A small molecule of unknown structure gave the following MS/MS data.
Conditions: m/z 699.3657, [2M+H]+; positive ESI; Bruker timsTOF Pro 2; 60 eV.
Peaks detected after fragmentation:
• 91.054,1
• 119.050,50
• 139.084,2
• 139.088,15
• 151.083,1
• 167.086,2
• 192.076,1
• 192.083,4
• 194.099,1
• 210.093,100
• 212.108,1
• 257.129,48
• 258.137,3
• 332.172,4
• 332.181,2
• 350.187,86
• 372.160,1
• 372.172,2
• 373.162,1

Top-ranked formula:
C21H23N3O2
Degree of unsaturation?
12
Suggested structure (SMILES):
O=C(Nc1ccccc1)c1cccc(CN2CCC3C(=O)NCC3C2)c1
